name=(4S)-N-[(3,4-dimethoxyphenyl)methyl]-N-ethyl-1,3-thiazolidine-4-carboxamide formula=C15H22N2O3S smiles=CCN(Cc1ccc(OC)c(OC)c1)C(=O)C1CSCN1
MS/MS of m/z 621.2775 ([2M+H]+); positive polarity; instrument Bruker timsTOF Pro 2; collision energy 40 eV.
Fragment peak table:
**Major** 151.076	151.085
**Moderate** 151.146
